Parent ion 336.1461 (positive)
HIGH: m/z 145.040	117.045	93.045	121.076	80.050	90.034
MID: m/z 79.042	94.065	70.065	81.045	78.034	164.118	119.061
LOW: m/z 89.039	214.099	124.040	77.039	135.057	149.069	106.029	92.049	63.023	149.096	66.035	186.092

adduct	[M+H]+
formula	C18H17N5O2
smiles	N1(C(=O)c2ccc3[nH]ncc3c2)CCN(C(=O)c2ccncc2)CC1
instrument	Bruker timsTOF Pro 2
collision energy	60 eV
ccs	188.3
